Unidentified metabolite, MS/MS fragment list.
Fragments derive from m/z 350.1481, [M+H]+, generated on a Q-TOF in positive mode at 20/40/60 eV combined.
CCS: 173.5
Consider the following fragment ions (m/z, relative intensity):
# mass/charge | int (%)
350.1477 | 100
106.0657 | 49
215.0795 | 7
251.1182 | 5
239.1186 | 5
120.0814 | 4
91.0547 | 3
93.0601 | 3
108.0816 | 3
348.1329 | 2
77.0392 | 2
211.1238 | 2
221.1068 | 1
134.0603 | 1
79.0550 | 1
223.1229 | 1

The [M+H]+ assignment implies a neutral mass of 350.1481 - 1.0073 = 349.1408 Da.
With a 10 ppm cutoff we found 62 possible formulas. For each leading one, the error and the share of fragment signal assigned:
C13H16FN9O2 -0.8 ppm, 100%
C18H18F3N3O +1.8 ppm, 100%
C16H23F3NO2P -2.9 ppm, 100%
C12H23N5O5S -3.3 ppm, 100%
Fragments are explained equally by C18H18F3N3O and C13H16FN9O2; identified formula C18H18F3N3O (+1.8 ppm, RDBE 10).
Taking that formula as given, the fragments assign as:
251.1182 C16H15N2O+, loss of C2H4F3N
239.1186 C15H15N2O+, loss of C3H4F3N
215.0795 C10H10F3N2+, loss of C8H9NO
106.0657 C7H8N+, loss of C11H11F3N2O
91.0547 C7H7+, loss of C11H12F3N3O; benzyl/tropylium
Portions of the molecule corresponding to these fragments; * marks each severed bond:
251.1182 *Cc1cccc(NC(=O)CCc2ccncc2)c1C*
215.0795 *Nc1cccc2c1CN(CC(F)(F)F)C2
106.0657 *CCc1ccncc1
With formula C18H18F3N3O, the structure that explains the spectrum is O=C(CCc1ccncc1)Nc1cccc2c1CN(CC(F)(F)F)C2.
